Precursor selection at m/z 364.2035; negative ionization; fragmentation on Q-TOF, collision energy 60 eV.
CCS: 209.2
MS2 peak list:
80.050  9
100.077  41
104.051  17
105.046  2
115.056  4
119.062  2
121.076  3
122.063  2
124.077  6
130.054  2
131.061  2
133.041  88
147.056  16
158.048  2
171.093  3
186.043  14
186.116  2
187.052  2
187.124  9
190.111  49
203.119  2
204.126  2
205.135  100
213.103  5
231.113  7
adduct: [M-H]-
formula: C22H27N3O2
precursor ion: C22H26N3O2-
smiles: Cc1ccc(NC(=O)C2Cc3ccccc3CN2)cc1NC(=O)C(C)(C)C
